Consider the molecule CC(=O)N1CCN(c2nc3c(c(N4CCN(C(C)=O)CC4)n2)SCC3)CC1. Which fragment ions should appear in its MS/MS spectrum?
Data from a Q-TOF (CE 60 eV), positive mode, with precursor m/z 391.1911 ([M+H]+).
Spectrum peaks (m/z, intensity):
86.0600  15 C4H8NO+
112.0760  44 C6H10NO+
193.0579  14
194.0682  14
195.0701  57 C8H11N4S+
207.0701  25 C9H11N4S+
221.0856  100 C10H13N4S+
238.1118  13 C10H16N5S+
250.1128  12 C11H16N5S+
264.1277  67 C12H18N5S+
306.1387  30 C14H20N5OS+
307.1614  20
CCS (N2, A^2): 196.9
